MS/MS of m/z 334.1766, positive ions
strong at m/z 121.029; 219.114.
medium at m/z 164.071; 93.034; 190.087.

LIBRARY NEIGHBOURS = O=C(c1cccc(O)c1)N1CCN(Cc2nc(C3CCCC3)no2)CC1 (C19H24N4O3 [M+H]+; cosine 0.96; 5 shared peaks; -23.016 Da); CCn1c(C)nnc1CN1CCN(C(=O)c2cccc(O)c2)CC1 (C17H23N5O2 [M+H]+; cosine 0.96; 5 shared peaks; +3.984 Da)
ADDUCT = [M+H]+
CANDIDATE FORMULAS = C12H26F3N3O2S (-1.4 ppm), C17H23N3O4 (+1.4 ppm), C14H24FN3O5 (-2.0 ppm); 31 CHNOPSFCl formulas within 10 ppm
FORMULA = C17H23N3O4
FRAGMENTS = 219.114 C12H15N2O2+, 164.071 C9H10NO2+, 121.029 C7H5O2+
RDBE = 8
SMILES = C(=O)(c1cccc(O)c1)N1CCN(CC(=O)N2CCOCC2)CC1
NAME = 2-[4-(3-hydroxybenzoyl)piperazin-1-yl]-1-(morpholin-4-yl)ethan-1-one
INSTRUMENT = Bruker timsTOF Pro 2
COLLISION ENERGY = 40 eV
CCS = 186.7
